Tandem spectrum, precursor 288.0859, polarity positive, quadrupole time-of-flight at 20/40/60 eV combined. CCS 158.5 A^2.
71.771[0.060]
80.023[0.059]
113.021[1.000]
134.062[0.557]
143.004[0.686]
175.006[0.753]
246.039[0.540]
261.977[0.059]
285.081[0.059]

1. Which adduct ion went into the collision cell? [M+H-NH3]+
2. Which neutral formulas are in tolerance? C13H18F2N2O2S (-1.8 ppm), C14H19F2O3P (+3.9 ppm), C18H18ClFO (+7.1 ppm); 50 CHNOPSFCl formulas within 10 ppm
3. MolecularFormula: C13H18F2N2O2S
4. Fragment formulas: 246.039 C10H10F2NO2S+; 143.004 C5H5NO2S+; 113.021 C6H3F2+
5. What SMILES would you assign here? CC(N)C1CCCCN1S(=O)(=O)c1ccc(F)c(F)c1
